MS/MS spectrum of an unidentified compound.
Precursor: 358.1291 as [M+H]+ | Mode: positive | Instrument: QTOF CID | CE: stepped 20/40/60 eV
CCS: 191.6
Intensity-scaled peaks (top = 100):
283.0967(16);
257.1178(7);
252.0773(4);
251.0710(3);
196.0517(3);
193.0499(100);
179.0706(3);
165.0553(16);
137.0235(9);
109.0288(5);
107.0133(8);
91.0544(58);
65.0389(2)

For [M+H]+ the neutral molecule weighs 358.1291 - 1.0073 = 357.1218.
Mass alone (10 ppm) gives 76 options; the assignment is C19H19NO6, error +1.6 ppm, RDBE 11.
So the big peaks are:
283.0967 C17H15O4+, loss of C2H5NO2
193.0499 C10H9O4+, loss of C9H11NO2
179.0706 C10H11O3+, loss of C9H9NO3
165.0553 C9H9O3+, loss of C10H11NO3
137.0235 C7H5O3+, loss of C12H15NO3
109.0288 C6H5O2+, loss of C13H15NO4
107.0133 C6H3O2+, loss of C13H17NO4
91.0544 C7H7+, loss of C12H13NO6; benzyl/tropylium
Structural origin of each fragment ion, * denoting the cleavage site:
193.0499 *C(=O)c1cc(OC)c2c(c1)OCCO2
165.0553 *c1cc(OC)c2c(c1)OCCO2
91.0544 *Cc1ccccc1
We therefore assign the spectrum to COc1cc(C(=O)NCC(=O)OCc2ccccc2)cc2c1OCCO2, a compound of formula C19H19NO6.
